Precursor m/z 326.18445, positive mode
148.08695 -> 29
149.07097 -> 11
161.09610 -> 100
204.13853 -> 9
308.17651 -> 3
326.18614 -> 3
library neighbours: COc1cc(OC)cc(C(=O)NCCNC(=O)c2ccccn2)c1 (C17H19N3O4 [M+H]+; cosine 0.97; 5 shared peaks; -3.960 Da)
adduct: [M+Na]+
candidate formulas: C17H25N3O2 (+1.8 ppm), C14H26FN3O3 (-1.9 ppm), C15H30NO3P (-3.6 ppm), C16H30ClNO2 (-4.2 ppm); 6 CHNOPSFCl formulas within 5 ppm
formula: C17H25N3O2
rdbe: 7
instrument: Orbitrap ID-X
collision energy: NCE 30
